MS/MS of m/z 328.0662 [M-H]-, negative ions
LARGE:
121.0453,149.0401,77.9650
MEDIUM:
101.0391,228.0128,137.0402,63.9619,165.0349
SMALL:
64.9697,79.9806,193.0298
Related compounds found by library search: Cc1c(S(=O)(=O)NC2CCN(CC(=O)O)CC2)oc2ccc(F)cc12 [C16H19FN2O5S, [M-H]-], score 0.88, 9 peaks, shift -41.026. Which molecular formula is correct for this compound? C14H16FNO5S. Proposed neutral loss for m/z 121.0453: C6H9NO5S. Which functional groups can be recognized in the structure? carboxylic acid; sulfonamide; benzene ring; furan; aryl fluoride. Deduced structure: Cc1c(S(=O)(=O)NC(C(=O)O)C(C)C)oc2ccc(F)cc12. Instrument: Orbitrap ID-X. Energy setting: NCE 60.
